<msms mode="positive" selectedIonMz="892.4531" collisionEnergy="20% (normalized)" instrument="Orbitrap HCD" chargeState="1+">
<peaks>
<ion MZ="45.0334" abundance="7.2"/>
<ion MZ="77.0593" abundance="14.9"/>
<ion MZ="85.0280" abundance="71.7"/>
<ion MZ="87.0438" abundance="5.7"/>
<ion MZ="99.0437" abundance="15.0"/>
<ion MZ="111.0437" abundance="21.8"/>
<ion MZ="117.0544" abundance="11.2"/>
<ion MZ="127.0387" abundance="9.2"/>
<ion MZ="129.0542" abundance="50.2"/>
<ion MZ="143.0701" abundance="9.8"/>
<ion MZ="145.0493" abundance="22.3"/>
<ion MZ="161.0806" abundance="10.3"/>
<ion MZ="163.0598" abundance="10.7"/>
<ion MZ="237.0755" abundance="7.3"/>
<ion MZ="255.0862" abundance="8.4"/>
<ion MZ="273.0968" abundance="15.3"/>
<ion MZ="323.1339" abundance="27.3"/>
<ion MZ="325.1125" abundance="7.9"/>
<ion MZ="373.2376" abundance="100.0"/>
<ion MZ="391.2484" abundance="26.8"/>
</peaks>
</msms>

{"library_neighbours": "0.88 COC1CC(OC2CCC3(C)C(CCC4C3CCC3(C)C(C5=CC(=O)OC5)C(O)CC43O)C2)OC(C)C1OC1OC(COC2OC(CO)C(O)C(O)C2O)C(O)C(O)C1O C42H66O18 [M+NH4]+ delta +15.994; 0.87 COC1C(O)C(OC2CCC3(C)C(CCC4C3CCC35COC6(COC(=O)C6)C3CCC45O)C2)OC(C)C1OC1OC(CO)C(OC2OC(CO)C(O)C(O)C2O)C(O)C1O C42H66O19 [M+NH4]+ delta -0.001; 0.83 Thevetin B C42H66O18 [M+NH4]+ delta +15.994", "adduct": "[M+NH4]+", "formula": "C42H66O19", "precursor_ion": "C42H70NO19+", "fragments": "373.2376 C23H33O4+, 129.0542 C6H9O3+, 85.0280 C4H5O2+", "groups": "lactone, alcohol, methoxy, glycoside", "smiles": "COC1C(O)C(OC2CCC3(C)C(CCC45CCC6C7(COC(=O)C7)OC4(O)C6(C)CCC35)C2)OC(C)C1OC1OC(CO)C(OC2OC(CO)C(O)C(O)C2O)C(O)C1O"}
